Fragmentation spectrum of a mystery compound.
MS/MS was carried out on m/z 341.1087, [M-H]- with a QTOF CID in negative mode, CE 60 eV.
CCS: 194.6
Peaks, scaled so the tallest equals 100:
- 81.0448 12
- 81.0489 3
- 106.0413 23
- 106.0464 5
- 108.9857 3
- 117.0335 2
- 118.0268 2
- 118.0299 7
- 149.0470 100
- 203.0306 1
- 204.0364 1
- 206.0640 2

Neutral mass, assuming [M-H]-: 341.1087 + 1.0073 = 342.1160 Da.
Formula: C17H18N4O2S, +2.7 ppm, RDBE 11 (one of 80 candidates at 10 ppm).
Product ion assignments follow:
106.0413 C5H4N3-, loss of C12H13NO2S
81.0448 C4H5N2-, loss of C13H12N2O2S
Confirmed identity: N-[4-(4-ethoxyphenyl)-5-methyl-1,3-thiazol-2-yl]-1-methyl-1H-pyrazole-4-carboxamide, C17H18N4O2S, CCOc1ccc(-c2nc(NC(=O)c3cnn(C)c3)sc2C)cc1
